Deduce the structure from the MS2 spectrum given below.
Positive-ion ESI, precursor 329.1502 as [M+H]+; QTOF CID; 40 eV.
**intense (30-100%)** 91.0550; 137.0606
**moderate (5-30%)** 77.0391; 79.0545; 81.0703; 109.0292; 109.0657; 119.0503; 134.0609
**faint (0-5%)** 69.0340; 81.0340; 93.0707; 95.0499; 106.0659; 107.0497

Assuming [M+H]+, subtracting the adduct gives 329.1502 - 1.0073 = 328.1429 Da for the neutral.
10 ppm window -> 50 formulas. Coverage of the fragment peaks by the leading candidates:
C11H20N8O2S -0.2 ppm, 100%
C15H21FN2O5 -1.6 ppm, 100%
C18H20N2O4 +1.9 ppm, 100%
C13H21ClN6O2 +4.5 ppm, 100%
Tied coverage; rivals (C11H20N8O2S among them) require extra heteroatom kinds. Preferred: C18H20N2O4, +1.9 ppm, RDBE 10.
Here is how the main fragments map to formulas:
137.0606 C8H9O2+, loss of C10H12N2O2
119.0503 C8H7O+, loss of C10H14N2O3
109.0657 C7H9O+, loss of C11H12N2O3
91.0550 C7H7+, loss of C11H14N2O4
81.0703 C6H9+, loss of C12H12N2O4
The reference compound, CNC(=O)C1CN(C(=O)c2occc2C(C)C)c2ccccc2O1, has the formula C18H20N2O4.
